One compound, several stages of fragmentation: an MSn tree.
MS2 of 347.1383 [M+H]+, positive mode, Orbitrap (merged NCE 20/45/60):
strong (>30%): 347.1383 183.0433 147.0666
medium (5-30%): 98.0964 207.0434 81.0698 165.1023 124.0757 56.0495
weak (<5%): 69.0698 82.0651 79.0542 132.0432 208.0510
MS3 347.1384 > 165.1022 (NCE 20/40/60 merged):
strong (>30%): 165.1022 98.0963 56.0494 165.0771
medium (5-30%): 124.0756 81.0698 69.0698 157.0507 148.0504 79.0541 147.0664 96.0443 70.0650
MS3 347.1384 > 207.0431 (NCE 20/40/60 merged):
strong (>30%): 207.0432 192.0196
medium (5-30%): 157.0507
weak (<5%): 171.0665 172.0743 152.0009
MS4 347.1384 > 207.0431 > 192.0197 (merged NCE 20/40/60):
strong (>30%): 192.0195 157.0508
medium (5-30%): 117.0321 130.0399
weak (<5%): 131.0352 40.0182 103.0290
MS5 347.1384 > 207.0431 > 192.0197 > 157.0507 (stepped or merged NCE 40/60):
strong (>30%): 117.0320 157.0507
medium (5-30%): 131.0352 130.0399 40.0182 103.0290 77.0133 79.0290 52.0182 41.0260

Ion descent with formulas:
C16H20ClN6O+ -(C7H7ClN4)-> C9H13N2O+
C16H20ClN6O+ -(C7H12N2O)-> C9H8ClN4+ -(CH3)-> C8H5ClN4+ -(Cl)-> C8H5N4+
- Formula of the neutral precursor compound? C16H19ClN6O
- Resolved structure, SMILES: CC1CCN(C(=O)CC#N)CC1N(C)c1nc(Cl)nc2[nH]ccc12
